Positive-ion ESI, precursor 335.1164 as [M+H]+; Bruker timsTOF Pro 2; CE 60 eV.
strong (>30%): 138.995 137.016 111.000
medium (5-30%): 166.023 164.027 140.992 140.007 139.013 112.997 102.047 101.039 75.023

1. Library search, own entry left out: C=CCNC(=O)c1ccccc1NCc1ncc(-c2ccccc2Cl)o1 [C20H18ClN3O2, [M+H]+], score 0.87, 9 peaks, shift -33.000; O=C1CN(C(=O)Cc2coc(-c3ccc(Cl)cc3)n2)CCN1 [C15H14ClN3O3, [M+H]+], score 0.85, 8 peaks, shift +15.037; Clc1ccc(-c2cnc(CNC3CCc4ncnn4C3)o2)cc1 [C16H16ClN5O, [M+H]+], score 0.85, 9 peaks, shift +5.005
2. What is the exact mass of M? 334.1084
3. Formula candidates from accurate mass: C17H19ClN2O3 (+2.1 ppm), C12H25ClFO5P (-6.3 ppm), C12H16F6N2O2 (-7.4 ppm), C10H18N6O5S (+9.5 ppm); 82 CHNOPSFCl formulas within 10 ppm
4. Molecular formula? C17H19ClN2O3
5. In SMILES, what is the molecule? CC1(C)COCCN1C(=O)Cc1coc(-c2ccc(Cl)cc2)n1
6. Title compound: 2-[2-(4-chlorophenyl)-1,3-oxazol-4-yl]-1-(3,3-dimethylmorpholin-4-yl)ethan-1-one
